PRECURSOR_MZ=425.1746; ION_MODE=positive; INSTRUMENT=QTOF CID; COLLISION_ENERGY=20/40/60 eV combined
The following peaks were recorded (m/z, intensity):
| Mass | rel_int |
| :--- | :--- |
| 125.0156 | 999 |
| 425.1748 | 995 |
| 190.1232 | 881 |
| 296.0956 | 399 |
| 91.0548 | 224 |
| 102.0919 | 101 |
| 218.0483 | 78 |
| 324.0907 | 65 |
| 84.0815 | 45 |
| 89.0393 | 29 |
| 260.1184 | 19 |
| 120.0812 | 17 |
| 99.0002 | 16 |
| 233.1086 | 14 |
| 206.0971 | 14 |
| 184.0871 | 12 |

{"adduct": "[M+H]+", "formula": "C23H25ClN4O2", "smiles": "O=C(Nc1cnn(Cc2ccc(Cl)cc2)c1)C(c1ccccc1)N1CCC(O)CC1"}
